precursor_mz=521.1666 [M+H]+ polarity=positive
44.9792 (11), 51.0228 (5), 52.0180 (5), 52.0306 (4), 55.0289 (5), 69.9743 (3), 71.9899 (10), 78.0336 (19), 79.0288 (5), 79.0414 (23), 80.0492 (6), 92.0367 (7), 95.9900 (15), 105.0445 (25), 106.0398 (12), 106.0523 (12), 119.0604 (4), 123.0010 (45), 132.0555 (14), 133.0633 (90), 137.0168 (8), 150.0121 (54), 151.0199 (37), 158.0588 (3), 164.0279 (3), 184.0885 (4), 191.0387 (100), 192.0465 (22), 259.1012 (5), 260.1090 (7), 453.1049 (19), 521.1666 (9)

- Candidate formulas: C13H31F3N6O8S2 (-0.7 ppm), C27H28N4O3S2 (-1.8 ppm), C20H30Cl2N6O6 (-2.0 ppm); 254 CHNOPSFCl formulas within 5 ppm
- Which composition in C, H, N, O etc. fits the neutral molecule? C27H28N4O3S2
- Fragment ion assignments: 192.0465 C8H8N4S+, 191.0387 C8H7N4S+, 79.0414 C5H5N+
- Write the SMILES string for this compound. Cc1cc(OCc2nnc(SC3CCCC3)n2-c2cccnc2)ccc1-c1ccc(S(C)(=O)=O)cc1
- Instrument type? Orbitrap ID-X, MSn scans merged into one pseudo-MS2
- Which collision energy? NCE 20/30/40/60 merged
